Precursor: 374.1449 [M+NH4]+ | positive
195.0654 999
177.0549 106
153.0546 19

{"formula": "C16H20O9", "class": "Carbohydrates and carbohydrate conjugates", "smiles": "O(c1cc(OC)ccc1C=CC(=O)O)C1OC(CO)C(O)C(O)C1O", "name": "2-beta-D-Glucopyranosyloxy-4-methoxy-cis-cinnamic acid", "main_family": "Asteraceae", "instrument": "Orbitrap ID-X", "collision_energy": "NCE 15%"}
